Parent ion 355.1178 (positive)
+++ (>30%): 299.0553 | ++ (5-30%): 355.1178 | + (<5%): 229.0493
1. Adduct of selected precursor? [M+H-H2O]+
2. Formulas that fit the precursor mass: C20H20O7 (+0.5 ppm), C14H13FN10O2 (+1.0 ppm), C21H19ClF2N2 (+1.6 ppm), C13H17F5N4O3 (-2.7 ppm), C14H21F4N2O3P (-4.0 ppm); 60 CHNOPSFCl formulas within 5 ppm
3. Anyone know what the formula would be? C20H20O7
4. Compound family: Flavonoids / Flavones
5. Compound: Noricaritin
6. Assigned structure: CC(C)(O)CCc1c(O)cc(O)c2c(=O)c(O)c(-c3ccc(O)cc3)oc12
7. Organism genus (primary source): Vicia
8. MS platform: Orbitrap ID-X
9. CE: NCE 45%
